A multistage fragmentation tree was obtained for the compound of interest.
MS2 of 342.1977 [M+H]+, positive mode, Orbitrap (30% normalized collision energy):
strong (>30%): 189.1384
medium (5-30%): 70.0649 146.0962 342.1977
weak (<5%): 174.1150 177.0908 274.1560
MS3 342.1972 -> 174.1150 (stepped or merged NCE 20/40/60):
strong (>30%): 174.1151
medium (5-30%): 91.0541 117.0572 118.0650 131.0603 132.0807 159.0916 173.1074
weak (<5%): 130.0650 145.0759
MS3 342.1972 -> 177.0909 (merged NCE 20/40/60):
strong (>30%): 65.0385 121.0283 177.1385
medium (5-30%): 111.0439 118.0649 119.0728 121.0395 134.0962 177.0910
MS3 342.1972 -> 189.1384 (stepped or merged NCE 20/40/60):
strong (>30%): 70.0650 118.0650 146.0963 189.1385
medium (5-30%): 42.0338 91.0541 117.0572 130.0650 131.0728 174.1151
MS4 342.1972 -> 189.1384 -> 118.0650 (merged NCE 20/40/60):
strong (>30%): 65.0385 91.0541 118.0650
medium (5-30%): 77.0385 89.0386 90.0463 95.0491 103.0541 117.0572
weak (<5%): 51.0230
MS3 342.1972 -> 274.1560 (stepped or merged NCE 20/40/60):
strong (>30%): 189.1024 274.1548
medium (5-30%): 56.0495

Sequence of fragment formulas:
C20H25FN3O+ -(C9H11FNO)-> C11H14N2+
C20H25FN3O+ -(C8H8FNO)-> C12H17N2+ -(C4H9N)-> C8H8N+
Provide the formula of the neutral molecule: C20H24FN3O
Proposed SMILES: Cc1ccccc1N1CCN(CCC(=O)Nc2ccc(F)cc2)CC1
